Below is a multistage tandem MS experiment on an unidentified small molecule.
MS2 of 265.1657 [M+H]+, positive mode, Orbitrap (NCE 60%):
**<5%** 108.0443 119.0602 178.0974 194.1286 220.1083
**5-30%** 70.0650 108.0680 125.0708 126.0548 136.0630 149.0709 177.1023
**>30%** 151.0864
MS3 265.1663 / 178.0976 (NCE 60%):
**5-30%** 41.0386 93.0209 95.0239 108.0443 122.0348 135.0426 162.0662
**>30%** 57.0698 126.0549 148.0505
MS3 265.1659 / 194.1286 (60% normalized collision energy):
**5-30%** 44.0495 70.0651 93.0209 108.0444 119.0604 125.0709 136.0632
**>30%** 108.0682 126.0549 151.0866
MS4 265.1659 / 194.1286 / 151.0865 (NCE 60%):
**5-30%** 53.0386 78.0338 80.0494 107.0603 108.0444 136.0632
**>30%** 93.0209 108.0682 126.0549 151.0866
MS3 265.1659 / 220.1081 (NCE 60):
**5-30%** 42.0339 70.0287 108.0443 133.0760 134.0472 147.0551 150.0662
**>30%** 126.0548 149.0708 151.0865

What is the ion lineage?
C13H21N4O2+, minus C4H9NO gives C9H12N3O+
C13H21N4O2+, minus C3H5NO gives C10H16N3O+, minus C2H5N gives C8H11N2O+
C13H21N4O2+, minus C2H7N gives C11H14N3O2+
FORMULA: C13H20N4O2
SMILES: O(C)c1ccnc(N2CCN(C(=O)NCC)CC2)c1
